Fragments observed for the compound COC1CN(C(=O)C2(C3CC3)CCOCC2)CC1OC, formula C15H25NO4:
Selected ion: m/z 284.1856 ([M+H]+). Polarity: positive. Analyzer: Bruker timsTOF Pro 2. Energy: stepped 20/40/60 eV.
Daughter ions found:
67.055 | 17 C5H7+; 68.050 | 7 C4H6N+; 70.029 | 7 C3H4NO+; 77.039 | 14 C6H5+; 79.055 | 45 C6H7+;
81.070 | 73 C6H9+; 83.049 | 8 C5H7O+; 91.054 | 18 C7H7+; 93.070 | 9 C7H9+; 95.086 | 86 C7H11+;
100.040 | 40 C4H6NO2+; 107.086 | 17 C8H11+; 125.096 | 100 C8H13O+; 132.102 | 45 C6H14NO2+; 144.101 | 9 C7H14NO2+;
153.091 | 7 C9H13O2+; 158.082 | 19 C7H12NO3+; 172.134 | 7 C9H18NO2+; 254.175 | 22 C14H24NO3+; 284.186 | 68 C15H26NO4+
